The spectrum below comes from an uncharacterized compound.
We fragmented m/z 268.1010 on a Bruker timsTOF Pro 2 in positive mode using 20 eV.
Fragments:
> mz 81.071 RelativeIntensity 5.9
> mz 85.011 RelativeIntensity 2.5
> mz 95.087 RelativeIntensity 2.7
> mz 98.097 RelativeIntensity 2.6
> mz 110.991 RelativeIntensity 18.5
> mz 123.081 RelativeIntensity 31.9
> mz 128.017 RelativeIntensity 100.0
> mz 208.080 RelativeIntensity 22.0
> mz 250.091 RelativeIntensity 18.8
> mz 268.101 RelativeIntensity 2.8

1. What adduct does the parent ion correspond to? [M+H]+
2. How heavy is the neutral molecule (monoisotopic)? 267.0929
3. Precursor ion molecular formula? C13H18NO3S+
4. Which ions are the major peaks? 250.091 C13H16NO2S+; 208.080 C11H14NOS+; 128.017 C5H6NOS+; 123.081 C8H11O+; 110.991 C5H3OS+
5. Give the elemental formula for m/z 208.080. C11H14NOS+
6. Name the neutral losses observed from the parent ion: H2O (water) to 250.091, C2H4O2 (acetic acid) to 208.080
7. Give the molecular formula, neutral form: C13H17NO3S
8. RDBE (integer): 6
9. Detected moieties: carboxylic acid; amide; thiophene
10. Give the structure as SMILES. O=C(O)CC1(NC(=O)c2cccs2)CCCCC1
11. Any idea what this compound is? 2-[1-(thiophene-2-amido)cyclohexyl]acetic acid
